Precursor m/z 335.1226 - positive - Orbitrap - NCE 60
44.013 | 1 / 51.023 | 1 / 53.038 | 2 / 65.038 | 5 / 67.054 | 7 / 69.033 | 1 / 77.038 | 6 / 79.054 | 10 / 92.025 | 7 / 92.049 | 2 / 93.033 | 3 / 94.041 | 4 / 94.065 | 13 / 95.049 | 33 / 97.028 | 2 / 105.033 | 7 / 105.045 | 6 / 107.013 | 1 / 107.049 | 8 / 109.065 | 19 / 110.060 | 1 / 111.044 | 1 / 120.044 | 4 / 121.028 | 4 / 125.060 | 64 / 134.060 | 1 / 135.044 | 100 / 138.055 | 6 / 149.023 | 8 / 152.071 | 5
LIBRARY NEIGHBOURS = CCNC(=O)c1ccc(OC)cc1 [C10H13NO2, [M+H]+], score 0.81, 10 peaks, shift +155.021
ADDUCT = [M+H]+
FORMULA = C16H18N2O6
FRAGMENTS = 135.044 C8H7O2+; 125.060 C7H9O2+; 109.065 C7H9O+; 95.049 C6H7O+; 94.065 C6H8N+
CLASS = Carboxylic acids and derivatives / Amino acids, peptides, and analogues
SMILES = NC1(C(=O)O)CC(NC(=O)c2cccc(OC)c2)C2C(C(=O)O)C21
